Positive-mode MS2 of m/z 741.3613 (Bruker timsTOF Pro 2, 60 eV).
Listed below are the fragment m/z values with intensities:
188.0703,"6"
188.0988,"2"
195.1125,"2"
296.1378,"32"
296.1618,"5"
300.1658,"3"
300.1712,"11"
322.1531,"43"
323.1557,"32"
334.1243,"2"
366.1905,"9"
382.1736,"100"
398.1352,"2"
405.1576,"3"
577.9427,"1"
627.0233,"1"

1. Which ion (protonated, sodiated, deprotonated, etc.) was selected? [2M+Na]+
2. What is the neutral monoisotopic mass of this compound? 359.1845
3. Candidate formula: C19H25N3O4
4. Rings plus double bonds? 9
5. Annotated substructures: carboxylic acid; amide; lactam; tertiary amine; benzene ring; piperazine
6. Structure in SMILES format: CC(CC(=O)O)N1CCN(C(=O)CN2C(=O)CCc3ccccc32)CC1
